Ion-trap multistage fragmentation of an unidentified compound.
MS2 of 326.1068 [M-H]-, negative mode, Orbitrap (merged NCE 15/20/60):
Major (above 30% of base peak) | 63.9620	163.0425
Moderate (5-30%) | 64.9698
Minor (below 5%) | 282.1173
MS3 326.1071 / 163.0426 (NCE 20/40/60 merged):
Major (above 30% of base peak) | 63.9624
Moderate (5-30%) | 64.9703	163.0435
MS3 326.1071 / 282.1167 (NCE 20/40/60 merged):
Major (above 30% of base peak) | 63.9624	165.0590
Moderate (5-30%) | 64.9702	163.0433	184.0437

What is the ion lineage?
C15H20NO5S-, minus C9H9NO2 gives C6H11O3S-
C15H20NO5S-, minus CO2 gives C14H20NO3S-
{"formula": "C15H21NO5S", "smiles": "C(=O)(O)C(NS(=O)(=O)CC1CCCCO1)c1cccc(C)c1"}
